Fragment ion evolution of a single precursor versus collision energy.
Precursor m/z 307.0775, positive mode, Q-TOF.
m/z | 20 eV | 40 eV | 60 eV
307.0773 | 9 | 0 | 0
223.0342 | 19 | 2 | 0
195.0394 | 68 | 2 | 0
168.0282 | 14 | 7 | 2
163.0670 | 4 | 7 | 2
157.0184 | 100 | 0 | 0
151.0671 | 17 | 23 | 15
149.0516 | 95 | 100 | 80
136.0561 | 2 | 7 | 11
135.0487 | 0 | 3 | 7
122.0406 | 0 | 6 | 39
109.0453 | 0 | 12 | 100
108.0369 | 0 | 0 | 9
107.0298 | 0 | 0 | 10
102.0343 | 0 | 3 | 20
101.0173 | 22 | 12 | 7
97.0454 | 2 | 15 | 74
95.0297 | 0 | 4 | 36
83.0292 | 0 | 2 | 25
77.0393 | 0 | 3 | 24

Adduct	[M+H]+
Formula	C12H11FN6OS
Smiles	Cc1ccc(-c2noc(CSc3nnnn3C)n2)cc1F
